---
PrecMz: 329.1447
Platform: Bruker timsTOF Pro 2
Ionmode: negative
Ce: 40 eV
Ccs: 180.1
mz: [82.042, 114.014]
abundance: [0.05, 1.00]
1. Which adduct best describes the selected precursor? [M-H]-
2. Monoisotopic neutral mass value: 330.1514
3. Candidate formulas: C17H22N4OS (+1.6 ppm), C13H22N4O6 (-5.9 ppm), C14H26N4OS2 (-8.6 ppm); 46 CHNOPSFCl formulas within 10 ppm
4. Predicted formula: C17H22N4OS
5. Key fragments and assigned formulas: 114.014 C3H4N3S-, 82.042 C3H4N3-
6. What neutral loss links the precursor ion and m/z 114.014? C14H17NO
7. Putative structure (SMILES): Cc1ccc2c(c1)C(NC(=O)CCSc1nnc(C)[nH]1)C(C)C2
